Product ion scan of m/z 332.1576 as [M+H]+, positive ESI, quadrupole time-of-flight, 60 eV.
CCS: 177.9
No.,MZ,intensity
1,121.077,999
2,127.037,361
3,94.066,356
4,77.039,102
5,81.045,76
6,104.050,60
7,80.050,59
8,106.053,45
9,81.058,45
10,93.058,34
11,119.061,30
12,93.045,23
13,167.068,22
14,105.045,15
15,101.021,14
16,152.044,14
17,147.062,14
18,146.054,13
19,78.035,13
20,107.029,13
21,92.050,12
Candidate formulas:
C11H26ClN3O6 (-2.1 ppm), C18H19F2N3O (+2.1 ppm), C10H26FN5O2S2 (-2.6 ppm), C17H24ClF2NO (-3.4 ppm); 40 CHNOPSFCl formulas within 10 ppm
Anyone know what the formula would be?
C18H19F2N3O
What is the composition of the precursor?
C18H20F2N3O+
Which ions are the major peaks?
127.037 C7H5F2+; 81.058 C5H7N+; 81.045 C4H5N2+
Report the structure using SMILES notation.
O=C(C1CCCc2[nH]ncc21)N1CC(Cc2ccc(F)cc2F)C1
Title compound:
4-{3-[(2,4-difluorophenyl)methyl]azetidine-1-carbonyl}-4,5,6,7-tetrahydro-1H-indazole
